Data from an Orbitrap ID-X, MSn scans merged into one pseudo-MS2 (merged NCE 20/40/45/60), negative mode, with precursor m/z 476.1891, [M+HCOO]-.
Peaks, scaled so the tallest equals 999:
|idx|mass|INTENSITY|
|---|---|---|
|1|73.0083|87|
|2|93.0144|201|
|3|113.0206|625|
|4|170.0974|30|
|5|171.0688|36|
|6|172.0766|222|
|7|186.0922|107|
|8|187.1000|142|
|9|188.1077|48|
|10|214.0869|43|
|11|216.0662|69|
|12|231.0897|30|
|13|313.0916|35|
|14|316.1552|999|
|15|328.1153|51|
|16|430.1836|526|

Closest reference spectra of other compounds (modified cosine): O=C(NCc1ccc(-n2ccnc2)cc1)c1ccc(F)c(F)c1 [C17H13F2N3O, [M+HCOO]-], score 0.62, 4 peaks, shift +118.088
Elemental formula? C24H27F2NO4
Connectivity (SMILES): CC1=C(C(=O)OCC2CCCO2)C(c2ccc(F)c(F)c2)C2=C(CC(C)(C)CC2=O)N1
